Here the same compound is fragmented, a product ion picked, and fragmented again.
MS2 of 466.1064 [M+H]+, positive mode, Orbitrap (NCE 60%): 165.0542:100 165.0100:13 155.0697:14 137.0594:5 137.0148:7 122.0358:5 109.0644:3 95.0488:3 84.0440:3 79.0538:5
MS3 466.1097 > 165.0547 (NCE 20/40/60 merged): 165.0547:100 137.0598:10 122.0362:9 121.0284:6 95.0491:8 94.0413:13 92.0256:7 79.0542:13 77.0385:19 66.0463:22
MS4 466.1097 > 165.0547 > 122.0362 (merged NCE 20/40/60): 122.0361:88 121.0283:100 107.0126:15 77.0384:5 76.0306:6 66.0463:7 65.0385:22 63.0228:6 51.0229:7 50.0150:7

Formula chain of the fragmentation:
C22H25ClNO6S+ -(C13H16ClNO3S)-> C9H9O3+ -(C2H3O)-> C7H6O2+
1. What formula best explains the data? C22H24ClNO6S
2. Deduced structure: COc1ccc(C(=O)CC(SCC(NC(C)=O)C(=O)O)c2ccc(Cl)cc2)cc1OC
